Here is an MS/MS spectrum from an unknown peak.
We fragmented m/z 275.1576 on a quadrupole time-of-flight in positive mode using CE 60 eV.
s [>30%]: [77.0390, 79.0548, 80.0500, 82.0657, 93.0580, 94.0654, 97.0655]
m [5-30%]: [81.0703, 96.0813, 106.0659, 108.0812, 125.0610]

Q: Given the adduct [M+H]+, what is the neutral mass? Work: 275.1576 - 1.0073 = 274.1503 Da.
Formula: C13H20F2N2O2, +3.8 ppm, RDBE 4 (one of 15 candidates at 10 ppm).
Explaining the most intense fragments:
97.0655 C6H9O+, loss of C7H12F2N2O
94.0654 C6H8N+, loss of C7H13F2NO2
82.0657 C5H8N+, loss of C8H13F2NO2
79.0548 C6H7+, loss of C7H14F2N2O2
77.0390 C6H5+, loss of C7H16F2N2O2
The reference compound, O=C(N1CCCC(F)(F)C1)C12CNCC1CCOC2, has the formula C13H20F2N2O2.
